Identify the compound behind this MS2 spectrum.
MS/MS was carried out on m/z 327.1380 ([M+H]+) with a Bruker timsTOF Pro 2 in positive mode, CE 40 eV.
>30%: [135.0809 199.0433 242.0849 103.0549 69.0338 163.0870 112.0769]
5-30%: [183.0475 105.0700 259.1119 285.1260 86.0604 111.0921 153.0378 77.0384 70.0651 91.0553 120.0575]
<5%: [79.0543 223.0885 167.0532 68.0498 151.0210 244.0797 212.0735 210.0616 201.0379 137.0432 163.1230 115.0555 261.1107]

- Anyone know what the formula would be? C15H22N2O4S
- Putative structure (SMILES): C(Cc1ccc(S(=O)(=O)N2CCNC(=O)CC2C)cc1)OC
